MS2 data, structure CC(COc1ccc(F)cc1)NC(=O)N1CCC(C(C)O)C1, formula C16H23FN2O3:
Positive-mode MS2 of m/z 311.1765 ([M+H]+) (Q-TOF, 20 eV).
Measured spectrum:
strong (>30%): 142.087 311.177 98.097
medium (5-30%): 116.108 199.145
weak (<5%): 170.098 99.081 124.076
CCS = 176.8
